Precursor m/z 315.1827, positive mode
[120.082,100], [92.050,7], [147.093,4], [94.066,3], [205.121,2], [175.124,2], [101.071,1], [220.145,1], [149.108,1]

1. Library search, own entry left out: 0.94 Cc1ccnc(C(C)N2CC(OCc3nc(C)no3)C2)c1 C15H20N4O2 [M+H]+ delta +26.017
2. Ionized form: [M+H]+
3. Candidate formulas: C17H22N4O2 (+3.7 ppm), C17H30OS2 (+5.1 ppm), C14H26N4O2S (-7.1 ppm), C16H26O6 (+7.9 ppm), C10H19FN10O (+8.6 ppm); 26 CHNOPSFCl formulas within 10 ppm
4. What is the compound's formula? C17H22N4O2
5. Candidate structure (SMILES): c1(COC2CN(C(C)c3cc(C)ccn3)C2)nc(C2CC2)no1
6. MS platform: Bruker timsTOF Pro 2
7. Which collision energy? 40 eV
8. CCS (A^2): 179.0
